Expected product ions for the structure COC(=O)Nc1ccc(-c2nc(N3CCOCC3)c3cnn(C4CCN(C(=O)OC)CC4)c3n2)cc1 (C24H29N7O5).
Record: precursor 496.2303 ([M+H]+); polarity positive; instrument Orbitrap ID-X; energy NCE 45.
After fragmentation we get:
55.054 4 C4H7+
67.054 3 C5H7+
70.065 54 C4H8N+
82.065 19 C5H8N+
83.073 3 C5H9N+
88.039 6 C3H6NO2+
96.080 4 C6H10N+
98.096 8 C6H12N+
110.060 11 C6H8NO+
142.086 100 C7H12NO2+
323.125 79 C16H15N6O2+
355.151 86 C17H19N6O3+
367.151 10 C18H19N6O3+
432.178 19 C22H22N7O3+
464.204 35 C23H26N7O4+
496.231 9 C24H30N7O5+
